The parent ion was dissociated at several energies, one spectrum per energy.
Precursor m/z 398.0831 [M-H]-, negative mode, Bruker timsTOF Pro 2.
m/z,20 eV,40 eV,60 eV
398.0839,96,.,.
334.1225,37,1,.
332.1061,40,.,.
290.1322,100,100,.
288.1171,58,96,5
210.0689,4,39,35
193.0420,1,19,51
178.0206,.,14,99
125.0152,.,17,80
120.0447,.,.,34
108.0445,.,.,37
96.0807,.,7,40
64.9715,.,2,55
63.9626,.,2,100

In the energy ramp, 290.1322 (C17H21ClNO-) starts as the base peak and 63.9626 (O2S-) ends as it.
FRAGMENTS	334.1225 C18H21ClNO3-; 332.1061 C18H19ClNO3-; 290.1322 C17H21ClNO-; 288.1171 C17H19ClNO-; 210.0689 C11H13ClNO-; 193.0420 C11H10ClO-; 178.0206 C5H8NO4S-; 125.0152 C7H6Cl-
FORMULA	C18H22ClNO5S
SMILES	CC(C)(Cc1cccc(Cl)c1)C(=O)N1CC2(C1)C(C(=O)O)CCS2(=O)=O
